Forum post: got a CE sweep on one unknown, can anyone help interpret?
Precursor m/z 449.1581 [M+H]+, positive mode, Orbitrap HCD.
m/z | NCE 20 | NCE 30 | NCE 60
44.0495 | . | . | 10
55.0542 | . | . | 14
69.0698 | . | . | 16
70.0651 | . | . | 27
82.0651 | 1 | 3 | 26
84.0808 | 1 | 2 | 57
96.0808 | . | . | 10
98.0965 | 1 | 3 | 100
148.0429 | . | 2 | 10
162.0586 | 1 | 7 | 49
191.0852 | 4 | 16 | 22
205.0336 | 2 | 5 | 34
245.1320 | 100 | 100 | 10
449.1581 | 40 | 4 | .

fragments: 205.0336 C6H4F3N4O+; 98.0965 C6H12N+; 96.0808 C6H10N+; 84.0808 C5H10N+; 82.0651 C5H8N+; 70.0651 C4H8N+; 69.0698 C5H9+; 55.0542 C4H7+
formula: C17H23F3N6O3S
smiles: O=S(=O)(N1CCCCCC1)N1CCC(COc2ccc3nnc(C(F)(F)F)n3n2)C1
